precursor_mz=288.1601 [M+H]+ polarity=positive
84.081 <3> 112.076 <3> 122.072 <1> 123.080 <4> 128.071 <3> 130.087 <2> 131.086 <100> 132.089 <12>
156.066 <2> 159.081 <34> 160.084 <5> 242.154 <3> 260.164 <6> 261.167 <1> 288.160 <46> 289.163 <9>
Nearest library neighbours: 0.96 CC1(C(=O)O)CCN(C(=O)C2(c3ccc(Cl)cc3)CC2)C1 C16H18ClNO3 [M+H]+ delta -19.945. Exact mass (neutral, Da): 287.1521. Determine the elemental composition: C17H21NO3. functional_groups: carboxylic acid; amide; benzene ring; pyrrolidine. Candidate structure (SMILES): Cc1ccccc1C1(C(=O)N2CCC(C)(C(=O)O)C2)CC1. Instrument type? Bruker timsTOF Pro 2. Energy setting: 20 eV. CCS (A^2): 164.3.
